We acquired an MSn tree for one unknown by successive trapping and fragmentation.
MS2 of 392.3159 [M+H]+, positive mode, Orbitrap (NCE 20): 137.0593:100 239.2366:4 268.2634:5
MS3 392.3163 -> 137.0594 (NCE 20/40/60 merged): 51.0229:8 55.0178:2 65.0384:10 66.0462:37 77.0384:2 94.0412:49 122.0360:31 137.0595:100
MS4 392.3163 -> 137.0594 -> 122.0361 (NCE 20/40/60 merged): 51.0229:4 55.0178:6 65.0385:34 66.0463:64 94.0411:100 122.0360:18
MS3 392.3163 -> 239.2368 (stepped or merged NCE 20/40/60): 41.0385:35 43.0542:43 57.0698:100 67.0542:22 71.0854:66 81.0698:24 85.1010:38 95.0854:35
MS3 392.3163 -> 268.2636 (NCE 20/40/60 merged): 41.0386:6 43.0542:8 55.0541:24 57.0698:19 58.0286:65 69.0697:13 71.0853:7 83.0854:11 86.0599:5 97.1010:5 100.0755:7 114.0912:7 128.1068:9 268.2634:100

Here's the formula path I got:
C24H42NO3+ -(C16H33NO)-> C8H9O2+ -(CH3)-> C7H6O2+
C24H42NO3+ -(C8H11NO2)-> C16H31O+
C24H42NO3+ -(C7H8O2)-> C17H34NO+
1. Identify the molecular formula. C24H41NO3
2. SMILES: CCCCCCCCCCCCCCCC(=O)NCc1ccc(O)c(OC)c1
3. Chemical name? Palvanil
